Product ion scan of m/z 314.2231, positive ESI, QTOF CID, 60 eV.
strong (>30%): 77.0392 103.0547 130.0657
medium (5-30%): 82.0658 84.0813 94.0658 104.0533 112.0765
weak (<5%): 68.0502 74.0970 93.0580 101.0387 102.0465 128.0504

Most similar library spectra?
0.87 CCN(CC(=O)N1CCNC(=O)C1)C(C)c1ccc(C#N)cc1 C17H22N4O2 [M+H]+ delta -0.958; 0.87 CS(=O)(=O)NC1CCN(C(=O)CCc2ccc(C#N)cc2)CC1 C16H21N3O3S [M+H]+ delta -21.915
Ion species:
[M+H]+
Formulas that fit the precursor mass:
C11H29ClFN7 (+0.4 ppm), C19H27N3O (+1.3 ppm), C9H25F2N9O (+2.6 ppm), C18H32ClNO (-4.5 ppm); 11 CHNOPSFCl formulas within 10 ppm
Formula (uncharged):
C19H27N3O
Fragment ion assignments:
130.0657 C9H8N+; 103.0547 C8H7+; 77.0392 C6H5+
Do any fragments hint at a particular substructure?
84.0813 = tetrahydropyridinium (piperidine type), 77.0392 = phenyl
Which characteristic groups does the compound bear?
amide; tertiary amine; nitrile; benzene ring; piperidine
Tentative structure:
N#Cc1cccc(C(C)N2CCC(C(=O)N(CC)CC)CC2)c1
